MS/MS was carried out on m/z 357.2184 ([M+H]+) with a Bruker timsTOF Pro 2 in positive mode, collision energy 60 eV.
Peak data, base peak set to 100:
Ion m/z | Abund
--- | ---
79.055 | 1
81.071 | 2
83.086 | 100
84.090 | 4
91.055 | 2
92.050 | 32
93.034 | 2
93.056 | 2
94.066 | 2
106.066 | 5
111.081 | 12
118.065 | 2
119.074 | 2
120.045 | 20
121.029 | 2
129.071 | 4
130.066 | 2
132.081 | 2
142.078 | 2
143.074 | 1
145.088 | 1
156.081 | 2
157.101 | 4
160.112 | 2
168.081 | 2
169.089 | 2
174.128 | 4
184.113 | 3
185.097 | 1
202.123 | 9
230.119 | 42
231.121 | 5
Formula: C21H28N2O3
Name: N-(3-{5-oxa-8-azaspiro[3.5]nonane-8-carbonyl}phenyl)cyclohexanecarboxamide
Smiles: C1CCCC(C(=O)Nc2cccc(C(=O)N3CCOC4(CCC4)C3)c2)C1
